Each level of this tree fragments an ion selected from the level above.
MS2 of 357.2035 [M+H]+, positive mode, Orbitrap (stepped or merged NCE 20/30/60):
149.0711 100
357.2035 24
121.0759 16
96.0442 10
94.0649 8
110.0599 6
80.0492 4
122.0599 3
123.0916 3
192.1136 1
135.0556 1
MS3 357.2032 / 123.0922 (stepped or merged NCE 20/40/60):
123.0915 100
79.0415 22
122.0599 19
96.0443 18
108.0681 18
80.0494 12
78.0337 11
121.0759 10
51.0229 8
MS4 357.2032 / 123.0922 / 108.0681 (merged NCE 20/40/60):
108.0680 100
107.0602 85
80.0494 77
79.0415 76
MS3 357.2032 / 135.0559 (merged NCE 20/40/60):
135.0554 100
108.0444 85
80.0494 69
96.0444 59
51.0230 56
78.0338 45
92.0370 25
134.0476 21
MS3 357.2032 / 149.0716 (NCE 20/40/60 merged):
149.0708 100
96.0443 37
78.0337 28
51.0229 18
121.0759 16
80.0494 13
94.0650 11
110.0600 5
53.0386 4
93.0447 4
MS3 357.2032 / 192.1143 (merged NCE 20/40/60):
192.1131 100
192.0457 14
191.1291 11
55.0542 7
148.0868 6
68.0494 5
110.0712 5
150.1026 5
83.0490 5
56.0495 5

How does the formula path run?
C18H25N6O2+, minus C11H14N4O2 gives C7H11N2+, minus CH3 gives C6H8N2+
C18H25N6O2+, minus C11H18N4O gives C7H7N2O+
C18H25N6O2+, minus C10H16N4O gives C8H9N2O+
Give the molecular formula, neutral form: C18H24N6O2. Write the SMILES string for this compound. c1(C2CCC(CNC(=O)c3cccnc3N(C)C)O2)nc(C2CC2)n[nH]1. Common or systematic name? N-{[(2R,5S)-5-(3-cyclopropyl-1H-1,2,4-triazol-5-yl)oxolan-2-yl]methyl}-2-(dimethylamino)pyridine-3-carboxamide.
